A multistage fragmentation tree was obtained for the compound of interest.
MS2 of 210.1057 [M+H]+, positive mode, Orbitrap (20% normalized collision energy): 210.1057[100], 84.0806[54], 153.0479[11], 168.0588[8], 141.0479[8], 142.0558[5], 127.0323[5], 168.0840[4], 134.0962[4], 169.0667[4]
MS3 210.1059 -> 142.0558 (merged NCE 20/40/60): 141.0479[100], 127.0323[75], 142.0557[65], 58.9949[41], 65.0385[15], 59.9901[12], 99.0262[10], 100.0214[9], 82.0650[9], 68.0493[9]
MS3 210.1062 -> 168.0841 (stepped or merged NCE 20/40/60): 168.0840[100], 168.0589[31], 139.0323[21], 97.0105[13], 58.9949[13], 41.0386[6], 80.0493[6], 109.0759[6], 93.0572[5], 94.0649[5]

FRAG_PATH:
C10H16N3S+ -(C4H6N)-> C6H10N2S+
C10H16N3S+ -(CH2N2)-> C9H14NS+
Question: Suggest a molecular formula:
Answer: C10H15N3S
Question: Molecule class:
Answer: Azepines
Question: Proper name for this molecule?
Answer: Talipexole
Question: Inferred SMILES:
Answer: C=CCN1CCc2nc(N)sc2CC1
